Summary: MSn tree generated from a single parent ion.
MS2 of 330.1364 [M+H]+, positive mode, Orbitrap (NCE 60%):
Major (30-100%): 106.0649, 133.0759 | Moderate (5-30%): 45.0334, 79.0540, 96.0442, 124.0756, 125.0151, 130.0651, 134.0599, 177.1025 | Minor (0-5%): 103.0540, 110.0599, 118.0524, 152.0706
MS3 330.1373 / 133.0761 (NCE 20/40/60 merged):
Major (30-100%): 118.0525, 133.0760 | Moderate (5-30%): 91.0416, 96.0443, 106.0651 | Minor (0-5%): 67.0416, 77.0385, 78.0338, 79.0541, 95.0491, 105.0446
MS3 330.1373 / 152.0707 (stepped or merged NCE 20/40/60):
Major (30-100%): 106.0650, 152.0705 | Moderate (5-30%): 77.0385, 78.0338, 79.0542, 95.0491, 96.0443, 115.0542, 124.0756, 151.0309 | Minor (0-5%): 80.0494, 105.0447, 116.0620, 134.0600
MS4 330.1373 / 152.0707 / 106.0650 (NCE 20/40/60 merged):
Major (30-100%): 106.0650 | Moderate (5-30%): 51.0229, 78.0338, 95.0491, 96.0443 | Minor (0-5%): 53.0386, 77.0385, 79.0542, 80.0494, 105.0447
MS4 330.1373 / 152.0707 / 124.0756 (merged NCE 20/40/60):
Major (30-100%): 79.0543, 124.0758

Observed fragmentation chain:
C18H21ClN3O+, minus C10H12ClNO gives C8H9N2+
formula: C18H20ClN3O
smiles: CCc1cccnc1C(=O)N1CCNCC1c1cccc(Cl)c1
